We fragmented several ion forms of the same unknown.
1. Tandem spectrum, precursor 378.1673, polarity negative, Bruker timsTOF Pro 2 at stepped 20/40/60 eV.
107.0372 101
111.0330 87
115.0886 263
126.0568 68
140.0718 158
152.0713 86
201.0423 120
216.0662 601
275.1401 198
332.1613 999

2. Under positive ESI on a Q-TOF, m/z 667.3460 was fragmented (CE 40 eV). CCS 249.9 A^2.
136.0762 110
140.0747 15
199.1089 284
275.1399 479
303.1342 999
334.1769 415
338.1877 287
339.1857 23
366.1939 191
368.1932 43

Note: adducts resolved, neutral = 333.1691 from 378.1673 as [M+HCOO]-; 333.1694 from 667.3460 as [2M+H]+.
Question: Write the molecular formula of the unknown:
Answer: C17H23N3O4
Question: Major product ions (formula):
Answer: from the [2M+H]+ precursor, 334.1769 C17H24N3O4+, 303.1342 C16H19N2O4+, 275.1399 C15H19N2O3+, 199.1089 C9H15N2O3+, 136.0762 C8H10NO+
Question: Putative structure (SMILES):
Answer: CCN(CC(=O)NC)C(=O)C1CC(=O)N(c2ccc(OC)cc2)C1
